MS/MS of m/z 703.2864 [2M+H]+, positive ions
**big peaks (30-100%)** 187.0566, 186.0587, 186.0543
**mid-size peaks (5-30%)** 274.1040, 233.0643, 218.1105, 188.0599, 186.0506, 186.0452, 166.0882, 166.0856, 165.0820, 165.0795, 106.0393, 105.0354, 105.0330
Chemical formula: C20H18FN3O2
Annotated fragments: 186.0543 C11H8NO2+; 165.0820 C9H10FN2+
Connectivity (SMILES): Cc1noc(-c2ccccc2)c1C(=O)N1CCN(C)c2ccc(F)cc21
Instrument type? Bruker timsTOF Pro 2
Which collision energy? 60 eV
Collision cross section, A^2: 242.3
